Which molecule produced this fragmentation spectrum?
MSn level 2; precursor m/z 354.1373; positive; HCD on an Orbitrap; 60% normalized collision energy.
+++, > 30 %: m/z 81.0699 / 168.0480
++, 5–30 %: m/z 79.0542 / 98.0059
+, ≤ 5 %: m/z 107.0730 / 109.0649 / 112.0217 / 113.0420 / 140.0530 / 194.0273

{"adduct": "[M+H]+", "formula": "C17H23NO5S", "smiles": "CCCc1cc(C(=O)OC)c(NC(=O)C2CCCCC2C(=O)O)s1"}
